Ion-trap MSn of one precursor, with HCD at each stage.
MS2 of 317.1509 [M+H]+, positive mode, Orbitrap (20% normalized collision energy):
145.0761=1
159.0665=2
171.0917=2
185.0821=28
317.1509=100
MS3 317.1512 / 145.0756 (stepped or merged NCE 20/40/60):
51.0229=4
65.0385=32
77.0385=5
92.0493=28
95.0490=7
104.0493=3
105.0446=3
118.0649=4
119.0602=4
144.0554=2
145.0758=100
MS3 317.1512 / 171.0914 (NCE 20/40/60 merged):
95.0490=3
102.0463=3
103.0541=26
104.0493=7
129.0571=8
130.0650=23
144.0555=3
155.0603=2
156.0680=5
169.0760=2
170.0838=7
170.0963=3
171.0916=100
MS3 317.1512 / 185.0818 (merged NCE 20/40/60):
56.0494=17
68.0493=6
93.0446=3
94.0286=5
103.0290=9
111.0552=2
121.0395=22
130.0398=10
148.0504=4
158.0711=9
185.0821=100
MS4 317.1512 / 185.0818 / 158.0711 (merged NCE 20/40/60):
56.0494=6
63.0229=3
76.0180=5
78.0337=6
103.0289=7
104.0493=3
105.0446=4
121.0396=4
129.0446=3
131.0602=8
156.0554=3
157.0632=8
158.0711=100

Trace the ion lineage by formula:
C18H17N6+, minus C9H8N4 gives C9H9N2+
C18H17N6+, minus C7H6N4 gives C11H11N2+
C18H17N6+, minus C8H8N2 gives C10H9N4+, minus CHN gives C9H8N3+
1. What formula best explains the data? C18H16N6
2. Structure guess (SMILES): Cc1nc2ccccc2n1C1CN(c2ncnc3ncccc23)C1
